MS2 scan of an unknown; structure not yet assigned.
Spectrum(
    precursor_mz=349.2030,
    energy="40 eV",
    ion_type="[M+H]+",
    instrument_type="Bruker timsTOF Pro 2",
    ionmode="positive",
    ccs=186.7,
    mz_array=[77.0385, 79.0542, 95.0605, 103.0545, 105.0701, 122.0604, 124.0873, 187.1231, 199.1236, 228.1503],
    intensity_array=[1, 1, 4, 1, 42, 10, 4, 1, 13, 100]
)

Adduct [M+H]+ -> M = 349.2030 - 1.0073 = 348.1957 Da
Candidate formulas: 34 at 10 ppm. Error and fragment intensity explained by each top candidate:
C18H25FN4O2 -1.2 ppm, 100%
C21H24N4O +2.0 ppm, 100%
C19H29N2O2P -2.7 ppm, 100%
C14H21FN10 +6.5 ppm, 100%
Candidates C21H24N4O and C14H21FN10 explain the spectrum equally; C21H24N4O is correct (+2.0 ppm, RDBE 12).
Observed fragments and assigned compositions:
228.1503 C14H18N3+, loss of C7H7NO
199.1236 C13H15N2+, loss of C8H10N2O
124.0873 C6H10N3+, loss of C15H15NO
122.0604 C7H8NO+, loss of C14H17N3
105.0701 C8H9+, loss of C13H16N4O
95.0605 C5H7N2+, loss of C16H18N2O
The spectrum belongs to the C21H24N4O compound Cc1cc(C)c(C(=O)N2CCc3c(ncn3CCc3ccccc3)C2)[nH]1.
